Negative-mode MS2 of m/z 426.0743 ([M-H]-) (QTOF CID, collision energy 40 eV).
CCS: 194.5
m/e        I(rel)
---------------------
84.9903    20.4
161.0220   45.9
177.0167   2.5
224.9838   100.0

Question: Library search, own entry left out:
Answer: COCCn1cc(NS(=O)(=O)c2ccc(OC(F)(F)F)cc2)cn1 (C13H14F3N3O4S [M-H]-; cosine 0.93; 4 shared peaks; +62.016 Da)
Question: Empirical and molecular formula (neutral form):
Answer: C18H16F3N3O4S
Question: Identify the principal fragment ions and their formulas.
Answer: 224.9838 C7H4F3O3S-; 161.0220 C7H4F3O-; 84.9903 CF3O-
Question: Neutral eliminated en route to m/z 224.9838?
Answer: C11H11N3O
Question: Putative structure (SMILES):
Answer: c1cc(OC(F)(F)F)ccc1S(=O)(=O)Nc1c(C)n(C)n(-c2ccccc2)c1=O
Question: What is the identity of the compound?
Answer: N-(1,5-dimethyl-3-oxo-2-phenyl-2,3-dihydro-1H-pyrazol-4-yl)-4-(trifluoromethoxy)benzene-1-sulfonamide
